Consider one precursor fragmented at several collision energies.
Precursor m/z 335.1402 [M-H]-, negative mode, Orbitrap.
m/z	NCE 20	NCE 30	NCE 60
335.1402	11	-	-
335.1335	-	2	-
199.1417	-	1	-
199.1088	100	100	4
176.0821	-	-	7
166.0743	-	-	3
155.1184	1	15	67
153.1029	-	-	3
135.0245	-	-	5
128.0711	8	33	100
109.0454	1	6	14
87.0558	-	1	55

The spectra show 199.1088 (C9H15N2O3-) as the strongest signal at low energy, with 128.0711 (C6H10NO2-) taking its place at high energy.
fragments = 199.1088 C9H15N2O3-; 155.1184 C8H15N2O-; 128.0711 C6H10NO2-; 109.0454 C7H6F-; 87.0558 C3H7N2O-
formula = C17H21FN2O4
smiles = CN(CC(=O)N1CCCC(C(=O)O)C1)C(=O)Cc1ccccc1F
